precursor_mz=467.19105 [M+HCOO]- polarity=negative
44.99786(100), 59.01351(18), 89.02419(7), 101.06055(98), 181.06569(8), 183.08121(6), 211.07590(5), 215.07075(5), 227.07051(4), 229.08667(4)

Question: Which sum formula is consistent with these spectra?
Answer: C22H30O8
Question: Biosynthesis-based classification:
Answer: Terpenoids > Sesquiterpenoids
Question: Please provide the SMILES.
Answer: C=C1C(=O)OC2C=C(CO)CCC=C(CO)C(OC(C)=O)C(OC(=O)C(C)CC)C12
Question: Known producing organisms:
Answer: Acanthospermum hispidum
Question: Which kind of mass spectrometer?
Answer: Orbitrap ID-X
Question: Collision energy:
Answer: NCE 60
